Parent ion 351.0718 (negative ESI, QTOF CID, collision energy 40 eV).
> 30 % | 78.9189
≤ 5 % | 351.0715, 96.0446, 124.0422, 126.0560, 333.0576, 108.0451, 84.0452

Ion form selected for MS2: [M-H]-. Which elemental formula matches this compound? C16H21BrN2O2. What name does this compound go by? rac-N-[1-(5-bromo-2-methylphenyl)cyclopropyl]-2-[(3R,4S)-4-hydroxypyrrolidin-3-yl]acetamide. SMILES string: Cc1ccc(Br)cc1C1(NC(=O)CC2CNCC2O)CC1.
